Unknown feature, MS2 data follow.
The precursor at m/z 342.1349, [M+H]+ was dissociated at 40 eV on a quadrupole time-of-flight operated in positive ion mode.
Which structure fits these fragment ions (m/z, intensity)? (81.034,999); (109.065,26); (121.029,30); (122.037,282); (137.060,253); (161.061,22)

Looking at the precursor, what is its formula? C19H20NO5+. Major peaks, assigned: 137.060 C8H9O2+, 122.037 C7H6O2+, 81.034 C5H5O+. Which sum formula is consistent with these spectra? C19H19NO5. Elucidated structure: COc1ccccc1OCC(=O)N(Cc1ccco1)Cc1ccco1.
